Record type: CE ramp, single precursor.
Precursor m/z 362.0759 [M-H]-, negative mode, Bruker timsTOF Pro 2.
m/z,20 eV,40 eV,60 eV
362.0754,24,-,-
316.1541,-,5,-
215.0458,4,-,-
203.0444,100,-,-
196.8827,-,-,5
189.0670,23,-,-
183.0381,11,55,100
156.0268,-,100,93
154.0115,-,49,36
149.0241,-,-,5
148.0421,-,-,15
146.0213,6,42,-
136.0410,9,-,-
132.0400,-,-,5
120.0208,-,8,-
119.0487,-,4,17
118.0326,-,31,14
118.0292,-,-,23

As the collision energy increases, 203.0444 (C8H6F3N2O-) gives way to 183.0381 (C8H5F2N2O-) as the dominant ion.
{"fragments": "203.0444 C8H6F3N2O-; 189.0670 C10H9N2O2-; 183.0381 C8H5F2N2O-; 156.0268 C7H4F2NO-; 154.0115 C7H2F2NO-; 146.0213 C6H3F3N-; 118.0292 C7H4NO-", "formula": "C17H12F3N3O3", "name": "2-(1,2-benzoxazol-3-yl)-N-{[(2,3,4-trifluorophenyl)carbamoyl]methyl}acetamide", "smiles": "c1ccc2onc(CC(=O)NCC(=O)Nc3ccc(F)c(F)c3F)c2c1"}
